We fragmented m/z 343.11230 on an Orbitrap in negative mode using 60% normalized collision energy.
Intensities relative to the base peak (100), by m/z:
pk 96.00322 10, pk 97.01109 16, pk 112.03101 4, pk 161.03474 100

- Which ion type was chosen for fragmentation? [M-H]-
- Which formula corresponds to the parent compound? C18H20N2O3S
- Give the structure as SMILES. CN1C(=O)C(C)(C)COc2ccc(NC(=O)Cc3cccs3)cc21
